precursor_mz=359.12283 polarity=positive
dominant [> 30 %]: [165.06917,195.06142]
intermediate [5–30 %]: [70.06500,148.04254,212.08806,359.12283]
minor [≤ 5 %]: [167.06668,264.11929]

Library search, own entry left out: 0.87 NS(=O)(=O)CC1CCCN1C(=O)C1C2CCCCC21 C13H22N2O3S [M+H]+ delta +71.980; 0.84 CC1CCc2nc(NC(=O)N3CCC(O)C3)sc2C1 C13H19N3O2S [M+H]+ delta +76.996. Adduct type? [M+H]+. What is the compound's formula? C16H20F2N2O3S. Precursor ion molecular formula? C16H21F2N2O3S+. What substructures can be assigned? amide; sulfonamide; benzene ring; aryl fluoride. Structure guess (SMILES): N(C(=O)C1CC1(C)c1ccc(F)c(F)c1)C1CC(NS(C)(=O)=O)C1. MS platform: Orbitrap ID-X. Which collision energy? NCE 20.
